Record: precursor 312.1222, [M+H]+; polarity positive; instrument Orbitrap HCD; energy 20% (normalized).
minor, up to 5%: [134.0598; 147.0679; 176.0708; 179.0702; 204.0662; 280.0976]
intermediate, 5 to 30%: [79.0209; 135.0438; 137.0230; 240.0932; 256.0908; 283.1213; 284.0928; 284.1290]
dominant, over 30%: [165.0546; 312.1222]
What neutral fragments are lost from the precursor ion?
CO (carbon monoxide) to 284.1290, C2H4 (ethylene) to 284.0928, CH4O (methanol) to 280.0976
Chemical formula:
C18H17NO4
Tentative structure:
c1(-c2cnoc2-c2ccc(OCC)cc2O)ccc(OC)cc1
